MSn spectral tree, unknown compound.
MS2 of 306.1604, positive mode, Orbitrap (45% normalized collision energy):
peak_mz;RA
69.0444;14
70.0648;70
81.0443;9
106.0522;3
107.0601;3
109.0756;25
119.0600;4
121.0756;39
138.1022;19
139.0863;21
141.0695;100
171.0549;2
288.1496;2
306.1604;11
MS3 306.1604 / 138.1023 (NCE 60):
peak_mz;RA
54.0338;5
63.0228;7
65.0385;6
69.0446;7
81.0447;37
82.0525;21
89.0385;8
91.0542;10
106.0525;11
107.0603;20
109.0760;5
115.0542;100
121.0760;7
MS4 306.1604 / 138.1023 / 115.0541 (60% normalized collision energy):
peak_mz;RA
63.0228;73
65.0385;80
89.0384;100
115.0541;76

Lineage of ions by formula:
C19H20N3O+, minus C12H8O gives C7H12N3+
{"adduct": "[M+H]+", "formula": "C19H19N3O", "smiles": "O=C(Cc1cccc2ccccc12)N1CC(Cn2ccnc2)C1"}
